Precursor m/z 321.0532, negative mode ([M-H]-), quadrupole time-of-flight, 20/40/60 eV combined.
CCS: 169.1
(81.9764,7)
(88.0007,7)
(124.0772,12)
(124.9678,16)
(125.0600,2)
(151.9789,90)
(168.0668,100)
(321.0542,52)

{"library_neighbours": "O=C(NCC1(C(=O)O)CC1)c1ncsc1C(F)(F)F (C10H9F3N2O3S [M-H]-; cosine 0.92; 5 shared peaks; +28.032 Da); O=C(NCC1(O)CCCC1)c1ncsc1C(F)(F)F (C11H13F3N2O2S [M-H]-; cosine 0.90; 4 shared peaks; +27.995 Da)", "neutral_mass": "322.0599", "formula": "C12H13F3N2O3S", "fragments": "168.0668 C8H10NO3-; 151.9789 C4HF3NS-; 124.0772 C7H10NO-", "smiles": "O=C(NC1CCC(C(=O)O)CC1)c1ncsc1C(F)(F)F"}
